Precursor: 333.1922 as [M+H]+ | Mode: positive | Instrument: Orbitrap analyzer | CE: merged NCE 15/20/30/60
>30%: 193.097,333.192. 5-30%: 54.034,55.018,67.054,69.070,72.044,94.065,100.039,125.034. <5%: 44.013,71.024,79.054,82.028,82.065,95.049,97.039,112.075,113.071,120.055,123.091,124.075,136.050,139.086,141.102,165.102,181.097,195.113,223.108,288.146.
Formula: C17H24N4O3
Please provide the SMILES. O=C1CC2(CCN(C(=O)CCc3nnc(C4CCCC4)o3)C2)CN1
